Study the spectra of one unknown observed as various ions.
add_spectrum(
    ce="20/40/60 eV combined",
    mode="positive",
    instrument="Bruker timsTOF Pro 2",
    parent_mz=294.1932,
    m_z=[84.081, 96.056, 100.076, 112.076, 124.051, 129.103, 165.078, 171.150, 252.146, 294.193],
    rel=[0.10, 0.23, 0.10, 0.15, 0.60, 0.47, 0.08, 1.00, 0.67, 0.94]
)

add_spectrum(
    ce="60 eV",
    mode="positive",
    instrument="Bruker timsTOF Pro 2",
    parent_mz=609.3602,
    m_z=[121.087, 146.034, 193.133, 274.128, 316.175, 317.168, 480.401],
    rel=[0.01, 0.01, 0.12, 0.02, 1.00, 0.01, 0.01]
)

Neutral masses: 293.1859 from 294.1932 as [M+H]+; 293.1855 from 609.3602 as [2M+Na]+.
Formula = C14H23N5O2
Fragments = from the [2M+Na]+ precursor, 316.175 C14H23N5NaO2+; 193.133 C11H17N2O+
Smiles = Cc1n[nH]c(CC(=O)N2CC(N3CCOCC3)CC2C)n1
